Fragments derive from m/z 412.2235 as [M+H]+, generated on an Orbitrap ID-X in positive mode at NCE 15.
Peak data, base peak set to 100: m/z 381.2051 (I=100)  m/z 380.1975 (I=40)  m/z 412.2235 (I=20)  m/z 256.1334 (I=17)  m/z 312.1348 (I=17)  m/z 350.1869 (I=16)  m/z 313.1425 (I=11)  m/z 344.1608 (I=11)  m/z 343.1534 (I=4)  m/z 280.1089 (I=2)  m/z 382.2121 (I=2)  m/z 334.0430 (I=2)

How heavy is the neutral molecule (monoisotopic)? 411.2158
What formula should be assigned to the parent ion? C23H30N3O4+
Fragment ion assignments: 381.2051 C22H27N3O3+; 380.1975 C22H26N3O3+; 256.1334 C16H18NO2+
Q: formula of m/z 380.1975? C22H26N3O3+
Detected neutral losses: CH4O (methanol) to 380.1975
Which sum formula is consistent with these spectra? C23H29N3O4
Degree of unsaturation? 11
Which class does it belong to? Pyridoindoles
Predicted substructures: lactam, methoxy, aniline nitrogen, benzene ring
Top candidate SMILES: C=CC(C)(C)C12C=C(OC)C(=O)N3C(C(C)C)C(=O)NC31N(OC)c1ccccc12
